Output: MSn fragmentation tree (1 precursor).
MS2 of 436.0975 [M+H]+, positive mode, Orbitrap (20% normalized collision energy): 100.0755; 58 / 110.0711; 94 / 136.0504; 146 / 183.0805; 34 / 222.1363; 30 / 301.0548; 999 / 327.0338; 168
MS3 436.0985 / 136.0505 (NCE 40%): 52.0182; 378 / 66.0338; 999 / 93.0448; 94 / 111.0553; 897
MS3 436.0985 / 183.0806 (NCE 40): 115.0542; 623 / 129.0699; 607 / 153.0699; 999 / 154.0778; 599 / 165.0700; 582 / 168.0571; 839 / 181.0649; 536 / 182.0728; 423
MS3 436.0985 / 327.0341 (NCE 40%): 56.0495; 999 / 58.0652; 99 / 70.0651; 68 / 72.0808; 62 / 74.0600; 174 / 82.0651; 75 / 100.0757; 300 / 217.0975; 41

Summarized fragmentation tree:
C18H23BrN5O3+, minus C12H17BrN2O2 gives C6H6N3O+
C18H23BrN5O3+, minus C5H7N3 gives C13H16BrN2O3+
1. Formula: C18H22BrN5O3
2. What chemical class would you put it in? Benzene and substituted derivatives / N-phenylureas
3. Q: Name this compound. Rabusertib
4. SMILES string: Cc1cnc(NC(=O)Nc2cc(Br)c(C)cc2OCC2CNCCO2)cn1
